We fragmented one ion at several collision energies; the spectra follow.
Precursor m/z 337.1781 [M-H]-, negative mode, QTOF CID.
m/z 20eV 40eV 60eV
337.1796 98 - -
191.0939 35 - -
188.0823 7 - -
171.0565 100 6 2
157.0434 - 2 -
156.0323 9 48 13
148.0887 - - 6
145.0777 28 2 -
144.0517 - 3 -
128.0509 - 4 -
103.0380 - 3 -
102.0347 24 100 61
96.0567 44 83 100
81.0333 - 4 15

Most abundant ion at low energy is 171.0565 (C10H7N2O-); at high energy it is 96.0567 (C4H6N3-).
1. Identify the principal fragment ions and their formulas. 191.0939 C9H11N4O-; 171.0565 C10H7N2O-; 145.0777 C9H9N2-; 102.0347 C7H4N-; 96.0567 C4H6N3-; 81.0333 C5H5O-
2. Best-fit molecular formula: C18H22N6O
3. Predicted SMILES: CCc1nc2n(n1)CCCC2NC(=O)NC(C)c1cccc(C#N)c1
